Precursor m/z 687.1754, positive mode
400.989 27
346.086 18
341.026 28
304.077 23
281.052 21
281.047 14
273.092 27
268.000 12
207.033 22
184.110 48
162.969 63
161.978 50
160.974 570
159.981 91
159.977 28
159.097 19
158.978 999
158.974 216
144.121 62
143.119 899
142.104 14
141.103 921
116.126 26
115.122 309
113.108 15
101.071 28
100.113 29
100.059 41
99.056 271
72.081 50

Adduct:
[2M+H]+
MolecularFormula:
C15H19Cl2N3O2
Which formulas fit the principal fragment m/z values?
158.978 C7H5Cl2+, 143.119 C7H15N2O+, 141.103 C7H13N2O+
Candidate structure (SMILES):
CC(C)N1CCN(C(=O)NCc2ccc(Cl)c(Cl)c2)CC1=O
Instrument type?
Bruker timsTOF Pro 2
Energy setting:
60 eV
Collision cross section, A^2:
238.3
